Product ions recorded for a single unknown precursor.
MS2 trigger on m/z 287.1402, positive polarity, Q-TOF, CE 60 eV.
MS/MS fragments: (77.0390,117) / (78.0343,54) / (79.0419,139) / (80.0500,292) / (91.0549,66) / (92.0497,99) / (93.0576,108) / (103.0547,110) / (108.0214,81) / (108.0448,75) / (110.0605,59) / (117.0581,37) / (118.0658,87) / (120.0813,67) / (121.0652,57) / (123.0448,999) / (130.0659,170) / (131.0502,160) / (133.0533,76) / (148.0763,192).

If [M+H]+ is correct, the neutral compound is 287.1402 - 1.0073 = 286.1329 Da.
Candidates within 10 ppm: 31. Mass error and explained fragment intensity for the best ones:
C9H18N8OS +1.7 ppm, 97%
C16H18N2O3 +4.1 ppm, 100%
C10H19N6O2P +7.7 ppm, 100%
C9H15FN8O2 +9.5 ppm, 100%
Tied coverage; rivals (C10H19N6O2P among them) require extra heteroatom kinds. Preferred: C16H18N2O3, +4.1 ppm, RDBE 9.
Assigned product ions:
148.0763 C9H10NO+, loss of C7H9NO2
131.0502 C9H7O+, loss of C7H12N2O2
130.0659 C9H8N+, loss of C7H11NO3
123.0448 C7H7O2+, loss of C9H12N2O
80.0500 C5H6N+, loss of C11H13NO3
Portions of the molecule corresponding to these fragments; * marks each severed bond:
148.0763 *C1CCOC1c1cccnc1
123.0448 *C(=O)c1ccc(CC)o1
80.0500 *c1cccnc1
Everything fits 5-ethyl-N-[(2R,3S)-2-(pyridin-3-yl)oxolan-3-yl]furan-2-carboxamide, C16H18N2O3, SMILES CCc1ccc(C(=O)NC2CCOC2c2cccnc2)o1.
